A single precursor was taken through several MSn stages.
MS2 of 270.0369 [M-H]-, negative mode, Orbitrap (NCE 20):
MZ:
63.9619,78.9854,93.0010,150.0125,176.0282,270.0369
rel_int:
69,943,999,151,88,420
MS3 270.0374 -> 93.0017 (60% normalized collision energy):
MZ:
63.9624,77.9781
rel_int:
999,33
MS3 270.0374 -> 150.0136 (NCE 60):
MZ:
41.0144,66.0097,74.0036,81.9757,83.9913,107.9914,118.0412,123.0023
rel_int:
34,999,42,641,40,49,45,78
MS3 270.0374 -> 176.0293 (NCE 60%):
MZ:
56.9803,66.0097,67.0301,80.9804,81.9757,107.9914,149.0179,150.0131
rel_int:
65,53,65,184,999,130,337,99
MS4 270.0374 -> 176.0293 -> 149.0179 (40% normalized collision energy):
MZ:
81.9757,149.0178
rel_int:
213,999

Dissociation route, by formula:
C10H12N3O2S2- -(C8H7N3S)-> C2H5O2S-
C10H12N3O2S2- -(C4H8O2S)-> C6H4N3S-
C10H12N3O2S2- -(C2H6O2S)-> C8H6N3S- -(CHN)-> C7H5N2S-
Chemical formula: C10H13N3O2S2. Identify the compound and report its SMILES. c12sccc1ncnc2NC(C)CS(C)(=O)=O.
